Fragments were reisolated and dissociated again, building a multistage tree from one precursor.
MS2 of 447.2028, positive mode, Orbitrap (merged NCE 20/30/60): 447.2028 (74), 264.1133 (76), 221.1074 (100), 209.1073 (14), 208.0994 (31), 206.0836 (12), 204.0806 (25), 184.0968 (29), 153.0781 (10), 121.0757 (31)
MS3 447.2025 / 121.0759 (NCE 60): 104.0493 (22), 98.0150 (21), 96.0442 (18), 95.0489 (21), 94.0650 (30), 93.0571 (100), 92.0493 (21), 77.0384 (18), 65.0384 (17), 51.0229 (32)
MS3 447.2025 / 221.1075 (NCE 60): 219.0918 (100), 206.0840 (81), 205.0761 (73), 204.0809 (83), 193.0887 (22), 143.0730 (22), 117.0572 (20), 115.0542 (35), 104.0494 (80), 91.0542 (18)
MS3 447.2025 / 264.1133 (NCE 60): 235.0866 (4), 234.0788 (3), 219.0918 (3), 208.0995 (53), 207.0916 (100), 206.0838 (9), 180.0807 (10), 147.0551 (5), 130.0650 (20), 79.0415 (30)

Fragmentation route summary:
C25H27N4O4+, minus C18H18N2O4 gives C7H9N2+
C25H27N4O4+, minus C10H14N2O4 gives C15H13N2+
C25H27N4O4+, minus C9H13NO3 gives C16H14N3O+
State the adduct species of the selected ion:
[M+H]+
Formula:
C25H26N4O4
Enter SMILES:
c1(NC(=O)NCC(c2cccnc2)c2c[nH]c3ccccc23)cc(OC)c(OC)c(OC)c1
Common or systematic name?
1-[2-(1H-INDOL-3-YL)-2-(PYRIDIN-3-YL)ETHYL]-3-(3,4,5-TRIMETHOXYPHENYL)UREA
